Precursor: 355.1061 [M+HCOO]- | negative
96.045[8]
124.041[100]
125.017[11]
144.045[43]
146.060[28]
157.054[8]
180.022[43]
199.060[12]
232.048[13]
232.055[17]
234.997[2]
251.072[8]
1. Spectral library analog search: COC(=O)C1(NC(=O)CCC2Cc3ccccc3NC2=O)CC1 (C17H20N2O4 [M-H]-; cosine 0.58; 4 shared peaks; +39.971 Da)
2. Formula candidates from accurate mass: C13H15FN4O4 (+0.5 ppm), C15H19ClN2O3 (-1.7 ppm), C8H18F4N4O2S (-2.5 ppm), C8H19ClN8OS (-3.9 ppm), C12H20ClFN2O4 (-5.4 ppm); 45 CHNOPSFCl formulas within 10 ppm
3. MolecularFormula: C15H19ClN2O3
4. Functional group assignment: amide, alcohol, benzene ring, piperidine, aryl chloride
5. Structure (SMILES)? Cc1c(Cl)cccc1C(=O)N1CCCC(O)(CC(N)=O)C1
6. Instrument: Bruker timsTOF Pro 2
7. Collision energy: 60 eV
8. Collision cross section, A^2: 178.3
